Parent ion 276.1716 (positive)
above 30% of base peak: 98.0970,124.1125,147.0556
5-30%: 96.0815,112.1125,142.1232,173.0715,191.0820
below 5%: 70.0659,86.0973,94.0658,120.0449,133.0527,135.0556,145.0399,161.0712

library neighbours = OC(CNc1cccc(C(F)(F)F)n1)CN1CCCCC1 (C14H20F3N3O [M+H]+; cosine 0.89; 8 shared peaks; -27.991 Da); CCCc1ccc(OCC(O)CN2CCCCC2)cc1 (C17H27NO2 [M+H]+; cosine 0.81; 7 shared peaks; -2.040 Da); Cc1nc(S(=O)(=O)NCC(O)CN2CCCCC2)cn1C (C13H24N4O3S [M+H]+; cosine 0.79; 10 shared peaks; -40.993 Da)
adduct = [M+H]+
formula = C15H21N3O2
fragments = 147.0556 C8H7N2O+; 124.1125 C8H14N+; 98.0970 C6H12N+
rdbe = 7
smiles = OC(CNc1nc2ccccc2o1)CN1CCCCC1
instrument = Bruker timsTOF Pro 2
collision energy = 40 eV
ccs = 162.9
